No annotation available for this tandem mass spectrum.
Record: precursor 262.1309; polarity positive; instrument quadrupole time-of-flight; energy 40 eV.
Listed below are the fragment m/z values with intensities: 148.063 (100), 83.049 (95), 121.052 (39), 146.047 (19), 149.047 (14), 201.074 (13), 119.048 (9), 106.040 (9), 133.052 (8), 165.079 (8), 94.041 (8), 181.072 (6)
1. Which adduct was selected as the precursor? [M+H]+
2. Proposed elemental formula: C12H15N5O2
3. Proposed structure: COCc1ncc(-c2noc(C3CC3C)n2)c(N)n1
